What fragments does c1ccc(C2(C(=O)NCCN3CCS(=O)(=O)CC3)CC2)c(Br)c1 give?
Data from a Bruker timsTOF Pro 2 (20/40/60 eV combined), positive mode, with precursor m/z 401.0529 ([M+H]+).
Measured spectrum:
strong (>30%): 266.018 401.054 116.063
medium (5-30%): 194.981 115.055
